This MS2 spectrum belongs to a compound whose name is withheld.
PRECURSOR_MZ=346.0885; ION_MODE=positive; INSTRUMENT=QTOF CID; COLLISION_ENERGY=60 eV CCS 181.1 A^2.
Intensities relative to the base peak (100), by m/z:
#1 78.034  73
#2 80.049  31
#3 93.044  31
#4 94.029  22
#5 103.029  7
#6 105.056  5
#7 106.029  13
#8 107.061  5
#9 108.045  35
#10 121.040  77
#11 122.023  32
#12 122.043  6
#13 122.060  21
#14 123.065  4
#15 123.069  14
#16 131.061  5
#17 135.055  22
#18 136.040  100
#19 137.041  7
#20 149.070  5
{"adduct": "[M+H]+", "formula": "C13H19N3O4S2", "smiles": "COc1ncccc1C(=O)NCCS(=O)(=O)N1CCSCC1"}
